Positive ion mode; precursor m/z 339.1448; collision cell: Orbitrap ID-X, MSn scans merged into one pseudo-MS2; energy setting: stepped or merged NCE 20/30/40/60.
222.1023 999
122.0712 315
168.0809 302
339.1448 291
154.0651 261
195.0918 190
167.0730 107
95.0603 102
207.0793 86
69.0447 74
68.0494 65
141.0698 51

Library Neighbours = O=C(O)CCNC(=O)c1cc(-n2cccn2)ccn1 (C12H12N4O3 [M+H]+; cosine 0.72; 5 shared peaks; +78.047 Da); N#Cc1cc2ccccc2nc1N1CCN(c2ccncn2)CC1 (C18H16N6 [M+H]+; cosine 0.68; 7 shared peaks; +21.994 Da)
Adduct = [M+H]+
Formula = C18H18N4O3
Smiles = O=C(O)CCC(=O)N1CCc2[nH]cnc2C1c1cccc2[nH]ccc12
